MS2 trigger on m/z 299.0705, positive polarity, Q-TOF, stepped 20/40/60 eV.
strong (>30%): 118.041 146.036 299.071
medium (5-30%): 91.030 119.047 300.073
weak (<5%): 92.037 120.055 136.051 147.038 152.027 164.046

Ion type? [M+H]+
Monoisotopic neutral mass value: 298.0621
Which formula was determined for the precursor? C15H12ClN4O+
Which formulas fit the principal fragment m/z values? 146.036 C7H4N3O+, 118.041 C6H4N3+
Molecular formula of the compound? C15H11ClN4O
Present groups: amide; benzene ring; pyridine; imidazole; aryl chloride
SMILES: O=C(c1ccnc2[nH]cnc12)N1CCc2c(Cl)cccc21
